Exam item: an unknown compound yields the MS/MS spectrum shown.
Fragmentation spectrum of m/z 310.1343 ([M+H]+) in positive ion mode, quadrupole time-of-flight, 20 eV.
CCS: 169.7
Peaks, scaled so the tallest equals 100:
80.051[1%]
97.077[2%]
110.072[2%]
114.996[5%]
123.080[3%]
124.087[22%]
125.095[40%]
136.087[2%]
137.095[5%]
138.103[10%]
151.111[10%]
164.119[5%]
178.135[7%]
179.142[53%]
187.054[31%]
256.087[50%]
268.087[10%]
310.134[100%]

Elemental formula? C13H19N5O2S. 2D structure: CC(C)c1n[nH]cc1NS(=O)(=O)c1ccnn1C1CCC1.
